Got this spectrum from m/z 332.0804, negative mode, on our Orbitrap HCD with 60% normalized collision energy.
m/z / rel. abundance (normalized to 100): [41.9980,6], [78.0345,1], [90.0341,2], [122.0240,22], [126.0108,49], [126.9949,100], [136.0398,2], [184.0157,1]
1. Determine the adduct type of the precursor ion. [M-H]-
2. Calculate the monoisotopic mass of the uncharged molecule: 333.0880
3. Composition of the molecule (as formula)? C16H16ClN3O3
4. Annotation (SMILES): O=C(COc1ccccc1Cl)NCCNC(=O)c1cccnc1
